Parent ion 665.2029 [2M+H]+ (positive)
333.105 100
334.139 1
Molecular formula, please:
C17H14F2N2O3
Instrument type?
Bruker timsTOF Pro 2
Energy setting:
20 eV
CCS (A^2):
277.1
